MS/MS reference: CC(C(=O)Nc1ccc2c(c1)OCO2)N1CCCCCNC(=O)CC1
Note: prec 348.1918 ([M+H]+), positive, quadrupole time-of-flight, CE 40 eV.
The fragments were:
high, >30%: m/z 98.0968,183.1498
mid, 5-30%: m/z 84.0811,86.0967,98.0605,110.0966,112.1128,140.1078,141.1392,171.1501
low, <5%: m/z 128.1081,150.0553
CCS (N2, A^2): 185.9
